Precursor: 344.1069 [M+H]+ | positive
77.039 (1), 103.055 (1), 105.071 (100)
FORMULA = C17H17N3O3S
SMILES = Cc1ccccc1CN(C)C(=O)Cn1nc(-c2cccs2)oc1=O
NAME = N-methyl-N-[(2-methylphenyl)methyl]-2-[2-oxo-5-(thiophen-2-yl)-2,3-dihydro-1,3,4-oxadiazol-3-yl]acetamide
INSTRUMENT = Bruker timsTOF Pro 2
COLLISION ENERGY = 20 eV
CCS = 180.2
